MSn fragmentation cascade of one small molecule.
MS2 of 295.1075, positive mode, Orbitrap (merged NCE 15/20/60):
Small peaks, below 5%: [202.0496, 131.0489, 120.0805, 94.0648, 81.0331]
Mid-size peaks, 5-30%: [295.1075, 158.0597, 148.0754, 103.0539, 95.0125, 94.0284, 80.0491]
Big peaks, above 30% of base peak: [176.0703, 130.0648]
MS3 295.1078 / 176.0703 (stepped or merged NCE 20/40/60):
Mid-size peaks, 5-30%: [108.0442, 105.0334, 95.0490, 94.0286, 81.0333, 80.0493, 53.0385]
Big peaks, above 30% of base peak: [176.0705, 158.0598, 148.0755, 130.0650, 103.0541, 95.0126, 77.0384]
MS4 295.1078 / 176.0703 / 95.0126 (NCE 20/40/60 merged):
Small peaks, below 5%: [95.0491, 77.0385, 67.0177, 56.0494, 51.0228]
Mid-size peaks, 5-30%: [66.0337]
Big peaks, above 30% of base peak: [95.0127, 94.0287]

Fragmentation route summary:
C17H15N2O3+, minus C7H5NO gives C10H10NO2+, minus C5H7N gives C5H3O2+
Adduct	[M+H-H2O]+
Formula	C17H16N2O4
Smiles	O=C(NCC(O)c1ccc(-c2ccco2)o1)Nc1ccccc1
